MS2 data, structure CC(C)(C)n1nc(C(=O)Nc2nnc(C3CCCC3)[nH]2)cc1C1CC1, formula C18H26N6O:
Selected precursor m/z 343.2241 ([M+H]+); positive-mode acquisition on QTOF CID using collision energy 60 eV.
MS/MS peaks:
135.0558  1000 = C7H7N2O+,
77.0389  616,
153.1142  552 = C7H13N4+,
269.1512  66 = C14H17N6+,
85.0513  56 = C2H5N4+,
79.0545  46,
179.0930  43 = C8H11N4O+,
80.0497  40,
187.0982  39
Collision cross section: 195.5
